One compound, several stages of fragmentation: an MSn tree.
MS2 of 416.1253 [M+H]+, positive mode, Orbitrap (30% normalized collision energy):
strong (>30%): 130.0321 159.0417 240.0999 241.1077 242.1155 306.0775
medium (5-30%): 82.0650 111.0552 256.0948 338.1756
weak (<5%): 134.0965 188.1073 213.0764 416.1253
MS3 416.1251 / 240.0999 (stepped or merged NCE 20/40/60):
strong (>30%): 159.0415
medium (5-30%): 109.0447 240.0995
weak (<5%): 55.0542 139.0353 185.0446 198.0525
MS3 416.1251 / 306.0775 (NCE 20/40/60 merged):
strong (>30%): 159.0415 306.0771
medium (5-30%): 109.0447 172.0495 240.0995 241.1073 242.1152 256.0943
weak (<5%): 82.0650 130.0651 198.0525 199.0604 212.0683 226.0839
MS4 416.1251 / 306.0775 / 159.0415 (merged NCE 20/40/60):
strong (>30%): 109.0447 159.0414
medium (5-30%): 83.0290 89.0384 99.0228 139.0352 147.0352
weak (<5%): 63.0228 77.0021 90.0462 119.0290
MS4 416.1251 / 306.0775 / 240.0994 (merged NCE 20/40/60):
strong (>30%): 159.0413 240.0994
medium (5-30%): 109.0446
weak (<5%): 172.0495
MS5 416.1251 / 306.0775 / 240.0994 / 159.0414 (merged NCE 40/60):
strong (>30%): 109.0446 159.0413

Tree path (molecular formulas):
C18H21F3N3O3S+, minus C5H6N2O gives C13H15F3NO2S+, minus C5H9NO2S gives C8H6F3+
{"formula": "C18H20F3N3O3S", "smiles": "Cc1ccc(OCC2CCN(S(=O)(=O)Cc3cccc(C(F)(F)F)c3)C2)nn1", "name": "3-methyl-6-[(1-{[3-(trifluoromethyl)phenyl]methanesulfonyl}pyrrolidin-3-yl)methoxy]pyridazine"}
